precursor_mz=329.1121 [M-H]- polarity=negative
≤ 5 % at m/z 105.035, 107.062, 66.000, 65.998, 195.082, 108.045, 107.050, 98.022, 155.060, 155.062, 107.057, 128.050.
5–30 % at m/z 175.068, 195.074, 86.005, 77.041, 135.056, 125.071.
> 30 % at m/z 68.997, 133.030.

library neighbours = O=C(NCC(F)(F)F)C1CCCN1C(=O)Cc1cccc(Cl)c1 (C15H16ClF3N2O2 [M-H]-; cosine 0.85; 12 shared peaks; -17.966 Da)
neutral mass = 330.1191
candidate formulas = C15H17F3N2O3 (+0.8 ppm), C13H22N4O2S2 (+2.9 ppm), C12H18N4O7 (+5.5 ppm), C9H20ClFN6O4 (-7.5 ppm), C12H21F3N2O3S (-9.5 ppm); 65 CHNOPSFCl formulas within 10 ppm
formula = C15H17F3N2O3
precursor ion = C15H16F3N2O3-
fragments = 135.056 C7H7N2O-; 133.030 C8H5O2-; 125.071 C6H9N2O-; 86.005 C3HFNO-; 68.997 CF3-
groups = amide; phenol; benzene ring; pyrrolidine; trifluoromethyl
smiles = O=C(NCC(F)(F)F)C1CCCN1C(=O)Cc1ccccc1O
instrument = Bruker timsTOF Pro 2
collision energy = 60 eV
ccs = 168.0
